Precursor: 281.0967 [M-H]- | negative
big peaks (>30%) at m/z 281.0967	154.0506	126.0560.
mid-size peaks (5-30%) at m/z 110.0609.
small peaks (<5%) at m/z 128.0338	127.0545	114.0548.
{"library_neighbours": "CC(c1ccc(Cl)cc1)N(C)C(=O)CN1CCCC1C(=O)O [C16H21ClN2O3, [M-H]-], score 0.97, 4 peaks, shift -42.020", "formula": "C13H18N2O3S", "precursor_ion": "C13H17N2O3S-", "fragments": "154.0506 C7H8NO3-, 126.0560 C6H8NO2-, 110.0609 C6H8NO-", "smiles": "CN(Cc1cccs1)C(=O)CN1CCCC1C(=O)O", "instrument": "Bruker timsTOF Pro 2", "collision_energy": "20 eV", "ccs": "176.9"}
